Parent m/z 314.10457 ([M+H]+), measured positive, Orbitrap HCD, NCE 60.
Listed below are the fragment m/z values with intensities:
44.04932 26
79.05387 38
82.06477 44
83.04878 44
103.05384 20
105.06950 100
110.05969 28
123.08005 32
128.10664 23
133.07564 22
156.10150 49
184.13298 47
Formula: C14H19NO5S. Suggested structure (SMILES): Cc1ccc(S(=O)(=O)N2CCOC(CC(=O)O)C2)cc1C.
